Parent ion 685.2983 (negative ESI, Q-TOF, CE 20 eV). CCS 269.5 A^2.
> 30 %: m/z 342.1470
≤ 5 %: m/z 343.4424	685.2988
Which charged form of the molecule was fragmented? [2M-H]-. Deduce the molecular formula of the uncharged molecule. C18H21N3O4. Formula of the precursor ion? C36H41N6O8-.
